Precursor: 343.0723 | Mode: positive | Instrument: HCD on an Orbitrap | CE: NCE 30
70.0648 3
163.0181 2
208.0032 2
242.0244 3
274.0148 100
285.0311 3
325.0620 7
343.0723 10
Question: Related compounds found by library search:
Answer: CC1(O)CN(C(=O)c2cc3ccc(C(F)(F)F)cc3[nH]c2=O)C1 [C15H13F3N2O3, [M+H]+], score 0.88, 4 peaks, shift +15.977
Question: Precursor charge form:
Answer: [M+H]+
Question: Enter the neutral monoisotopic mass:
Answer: 342.0650
Question: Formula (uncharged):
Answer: C15H13F3N2O2S
Question: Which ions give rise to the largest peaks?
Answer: 325.0620 C15H12F3N2OS+, 70.0648 C4H8N+
Question: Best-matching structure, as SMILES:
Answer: CC1(O)CN(C(=O)c2nc(-c3cccc(C(F)(F)F)c3)cs2)C1
